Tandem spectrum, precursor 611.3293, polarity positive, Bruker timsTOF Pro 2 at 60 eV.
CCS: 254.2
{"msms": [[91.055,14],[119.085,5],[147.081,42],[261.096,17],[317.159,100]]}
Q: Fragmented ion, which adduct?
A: [2M+Na]+
Q: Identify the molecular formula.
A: C14H22N4O3
Q: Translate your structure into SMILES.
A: COC1CC(C(N)=O)N(C(=O)c2cnn(C(C)(C)C)c2)C1
